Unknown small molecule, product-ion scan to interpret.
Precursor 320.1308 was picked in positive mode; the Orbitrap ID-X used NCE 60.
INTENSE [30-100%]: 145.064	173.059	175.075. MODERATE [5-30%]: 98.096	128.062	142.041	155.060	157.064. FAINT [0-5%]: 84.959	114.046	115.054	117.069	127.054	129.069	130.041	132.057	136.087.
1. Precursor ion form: [M+H]+
2. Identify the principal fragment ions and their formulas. 157.064 C11H9O+; 145.064 C10H9O+; 142.041 C10H6O+; 128.062 C10H8+; 98.096 C6H12N+
3. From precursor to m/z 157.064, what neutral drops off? C6H13NO2S
4. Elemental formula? C17H21NO3S
5. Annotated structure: COc1ccc(S(=O)(=O)N2CCCC(C)C2)c2ccccc12
